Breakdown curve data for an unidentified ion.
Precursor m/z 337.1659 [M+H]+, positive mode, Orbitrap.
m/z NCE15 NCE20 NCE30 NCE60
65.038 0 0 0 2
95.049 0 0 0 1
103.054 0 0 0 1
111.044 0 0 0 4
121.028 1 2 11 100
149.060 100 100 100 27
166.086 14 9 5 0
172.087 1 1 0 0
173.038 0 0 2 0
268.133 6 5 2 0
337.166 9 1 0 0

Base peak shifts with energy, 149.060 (C9H9O2+) first, then 121.028 (C7H5O2+) at the top of the ramp.
- Annotated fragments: 166.086 C9H12NO2+; 149.060 C9H9O2+; 121.028 C7H5O2+
- Give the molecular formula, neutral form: C19H20N4O2
- Structural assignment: CCOc1ccc(C(=O)NC(Cn2nccn2)c2ccccc2)cc1
